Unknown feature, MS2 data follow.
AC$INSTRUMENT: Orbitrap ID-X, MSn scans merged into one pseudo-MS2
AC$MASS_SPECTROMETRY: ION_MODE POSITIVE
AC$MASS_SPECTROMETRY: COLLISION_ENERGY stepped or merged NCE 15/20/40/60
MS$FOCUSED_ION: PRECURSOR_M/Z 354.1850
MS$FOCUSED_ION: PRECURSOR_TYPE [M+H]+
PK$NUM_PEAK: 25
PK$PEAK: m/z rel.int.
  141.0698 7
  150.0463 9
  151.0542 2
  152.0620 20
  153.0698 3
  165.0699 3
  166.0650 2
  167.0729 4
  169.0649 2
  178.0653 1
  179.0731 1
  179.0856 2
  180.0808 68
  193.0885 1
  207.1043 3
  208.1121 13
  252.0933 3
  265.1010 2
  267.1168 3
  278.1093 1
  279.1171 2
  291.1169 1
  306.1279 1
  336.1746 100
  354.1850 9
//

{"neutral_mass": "353.1780", "precursor_ion": "C25H24NO+", "fragments": "336.1746 C25H22N+, 180.0808 C13H10N+, 152.0620 C12H8+", "neutral_losses": "H2O (water) to 336.1746", "formula": "C25H23NO", "rdbe": "15", "groups": "alcohol; secondary amine; benzene ring; pyrrolidine", "name": "(R)-DI-2-NAPHTHYLPROLINOL", "smiles": "OC(c1ccc2ccccc2c1)(c1ccc2ccccc2c1)C1CCCN1"}
